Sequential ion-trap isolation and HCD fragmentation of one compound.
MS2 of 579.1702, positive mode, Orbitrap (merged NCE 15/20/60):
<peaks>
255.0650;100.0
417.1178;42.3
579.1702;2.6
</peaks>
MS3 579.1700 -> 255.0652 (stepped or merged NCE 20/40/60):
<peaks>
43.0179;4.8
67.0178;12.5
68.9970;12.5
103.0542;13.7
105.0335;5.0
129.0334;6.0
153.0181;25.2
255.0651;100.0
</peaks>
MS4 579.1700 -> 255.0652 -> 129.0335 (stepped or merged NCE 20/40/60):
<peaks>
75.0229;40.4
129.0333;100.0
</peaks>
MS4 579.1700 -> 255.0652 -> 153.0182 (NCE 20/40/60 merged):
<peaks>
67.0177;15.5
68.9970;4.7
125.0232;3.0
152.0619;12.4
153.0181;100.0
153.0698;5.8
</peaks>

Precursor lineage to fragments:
C27H31O14+ -(C12H20O10)-> C15H11O4+ -(C8H6)-> C7H5O4+
adduct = [M+H]+
formula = C27H30O14
class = Phenylpropanoids and polyketides / Flavonoids
smiles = O=c1cc(-c2ccccc2)oc2cc(OC3OC(COC4OC(CO)C(O)C(O)C4O)C(O)C(O)C3O)cc(O)c12
name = Chrysin 7-O-beta-gentiobioside
reported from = Spartium junceum
